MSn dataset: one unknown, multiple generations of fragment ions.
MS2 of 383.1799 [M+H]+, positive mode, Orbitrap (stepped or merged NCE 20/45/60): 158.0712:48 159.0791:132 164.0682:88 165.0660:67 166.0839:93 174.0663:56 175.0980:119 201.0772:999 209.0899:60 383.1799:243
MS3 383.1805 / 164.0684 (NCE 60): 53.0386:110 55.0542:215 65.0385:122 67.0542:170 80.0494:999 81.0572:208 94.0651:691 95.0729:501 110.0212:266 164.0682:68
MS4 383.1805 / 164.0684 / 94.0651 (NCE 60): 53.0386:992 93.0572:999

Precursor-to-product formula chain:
C17H22F3N6O+, minus C10H13N5O gives C7H9F3N+, minus CHF3 gives C6H8N+
{"formula": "C17H21F3N6O", "smiles": "O=C(NCc1ccnc(-n2ccnc2)c1)NCC1CCN(CC(F)(F)F)C1"}
